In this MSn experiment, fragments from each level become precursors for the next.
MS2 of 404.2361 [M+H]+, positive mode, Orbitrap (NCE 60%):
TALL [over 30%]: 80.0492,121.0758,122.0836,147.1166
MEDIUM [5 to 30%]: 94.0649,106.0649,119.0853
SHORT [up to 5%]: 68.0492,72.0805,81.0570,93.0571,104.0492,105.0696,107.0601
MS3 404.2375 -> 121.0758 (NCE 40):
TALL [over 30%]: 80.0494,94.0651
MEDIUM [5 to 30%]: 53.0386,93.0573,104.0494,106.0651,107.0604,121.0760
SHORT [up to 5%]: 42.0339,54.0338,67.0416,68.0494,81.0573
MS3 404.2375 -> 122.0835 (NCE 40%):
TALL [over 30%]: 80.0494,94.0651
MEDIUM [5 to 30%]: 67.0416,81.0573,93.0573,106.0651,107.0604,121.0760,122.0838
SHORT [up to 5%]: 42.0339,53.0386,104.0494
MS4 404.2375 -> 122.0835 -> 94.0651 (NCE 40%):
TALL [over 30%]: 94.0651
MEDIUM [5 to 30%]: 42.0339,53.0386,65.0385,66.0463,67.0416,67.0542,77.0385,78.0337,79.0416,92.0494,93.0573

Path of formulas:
C22H34N3O2S+ -(C15H25NO2S)-> C7H9N2+
C22H34N3O2S+ -(C15H24NO2S)-> C7H10N2+ -(CH2N)-> C6H8N+
Assigned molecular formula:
C22H33N3O2S
Putative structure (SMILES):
Cc1c(C)c(C)c(S(=O)(=O)NCC(c2cccn2C)N2CCCC2)c(C)c1C
